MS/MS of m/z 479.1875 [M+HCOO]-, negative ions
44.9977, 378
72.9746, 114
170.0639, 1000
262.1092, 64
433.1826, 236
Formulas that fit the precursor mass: C23H26N6OS (+1.0 ppm), C16H32F2N2O7S (-1.2 ppm), C14H26F4N6O5 (-1.8 ppm), C22H27F5O3 (+2.9 ppm); 87 CHNOPSFCl formulas within 5 ppm. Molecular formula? C23H26N6OS. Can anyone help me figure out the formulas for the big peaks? 433.1826 C23H25N6OS-, 262.1092 C15H12N5-, 170.0639 C8H12NOS-. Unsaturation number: 14. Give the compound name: N-CYCLOHEXYL-2-{[9-(3,4-DIMETHYLPHENYL)PYRAZOLO[1,5-A][1,2,4]TRIAZOLO[3,4-C]PYRAZIN-3-YL]SULFANYL}ACETAMIDE. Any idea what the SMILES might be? n1nc(SCC(=O)NC2CCCCC2)n2ccn3nc(-c4ccc(C)c(C)c4)cc3c12. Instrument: Orbitrap ID-X. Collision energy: merged NCE 15/20/60.
